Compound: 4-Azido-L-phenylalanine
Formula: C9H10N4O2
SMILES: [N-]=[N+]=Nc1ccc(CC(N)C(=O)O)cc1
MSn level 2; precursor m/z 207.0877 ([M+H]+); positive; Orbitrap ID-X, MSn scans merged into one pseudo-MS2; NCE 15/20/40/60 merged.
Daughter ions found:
51.0230,0.06  63.0229,0.04  65.0385,0.05  67.0416,0.04  74.0235,0.08[C2H4NO2+]  77.0385,0.13[C6H5+]  79.0541,0.17[C6H7+]  89.0385,0.07[C7H5+]  95.0491,0.14  106.0650,1.00  116.0494,0.07[C8H6N+]  133.0760,0.27
